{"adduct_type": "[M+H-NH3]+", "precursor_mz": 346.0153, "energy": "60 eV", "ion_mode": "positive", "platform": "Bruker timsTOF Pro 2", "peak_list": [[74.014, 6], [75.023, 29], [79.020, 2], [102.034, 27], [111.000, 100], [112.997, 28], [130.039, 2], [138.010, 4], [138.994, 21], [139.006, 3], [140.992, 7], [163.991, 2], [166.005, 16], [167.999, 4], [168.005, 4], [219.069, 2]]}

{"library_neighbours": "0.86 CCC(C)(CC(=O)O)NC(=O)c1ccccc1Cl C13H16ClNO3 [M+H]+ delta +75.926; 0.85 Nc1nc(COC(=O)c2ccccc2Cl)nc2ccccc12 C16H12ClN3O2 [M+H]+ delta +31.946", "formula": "C16H12Cl2N4O2", "smiles": "n1oc(-c2cccc(Cl)c2)nc1CNc1cc(Cl)ccc1C(N)=O"}
